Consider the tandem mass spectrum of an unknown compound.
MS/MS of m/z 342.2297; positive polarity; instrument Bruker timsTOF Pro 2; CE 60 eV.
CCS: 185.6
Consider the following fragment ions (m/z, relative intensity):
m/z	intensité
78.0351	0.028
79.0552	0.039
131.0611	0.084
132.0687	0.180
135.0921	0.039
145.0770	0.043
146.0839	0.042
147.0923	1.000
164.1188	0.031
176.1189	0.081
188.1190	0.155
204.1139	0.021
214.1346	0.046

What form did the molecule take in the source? [M+H]+. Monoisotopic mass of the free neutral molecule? 341.2216. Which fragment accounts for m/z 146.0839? C9H10N2+. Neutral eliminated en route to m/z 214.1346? C6H12N2O. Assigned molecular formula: C19H27N5O. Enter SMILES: COC1CC(c2nc(C)c(C)[nH]2)N(c2nc(C)nc3c2CCCC3)C1.
